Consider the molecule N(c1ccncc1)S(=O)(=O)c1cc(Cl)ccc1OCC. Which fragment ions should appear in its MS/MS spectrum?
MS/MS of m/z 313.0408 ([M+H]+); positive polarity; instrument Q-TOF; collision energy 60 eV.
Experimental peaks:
| m/z | rel. int. | ion |
|---|---|---|
| 95.0606 | 100 | C5H7N2+ |
| 94.0527 | 40 | C5H6N2+ |
| 67.0418 | 38 |  |
| 98.9998 | 32 | C5H4Cl+ |
| 93.0446 | 16 | C5H5N2+ |
| 91.0542 | 9 | C7H7+ |
| 78.0340 | 9 | C5H4N+ |
| 146.9669 | 7 | C5H4ClOS+ |
| 219.0318 | 7 |  |
| 114.9952 | 3 |  |
Ion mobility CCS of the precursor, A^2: 170.4
